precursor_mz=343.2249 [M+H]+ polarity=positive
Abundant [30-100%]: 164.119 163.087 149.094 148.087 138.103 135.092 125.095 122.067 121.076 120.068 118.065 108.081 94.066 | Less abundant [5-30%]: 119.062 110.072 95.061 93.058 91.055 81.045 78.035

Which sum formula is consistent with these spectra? C18H26N6O. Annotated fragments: 164.119 C9H14N3+, 163.087 C9H11N2O+, 148.087 C8H10N3+, 138.103 C7H12N3+, 135.092 C8H11N2+, 121.076 C7H9N2+, 120.068 C7H8N2+, 118.065 C8H8N+. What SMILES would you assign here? CC(C)c1nnc2n1CC(NC(=O)c1cnc(C(C)(C)C)nc1)CC2. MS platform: Bruker timsTOF Pro 2. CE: 60 eV. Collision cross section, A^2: 196.1.
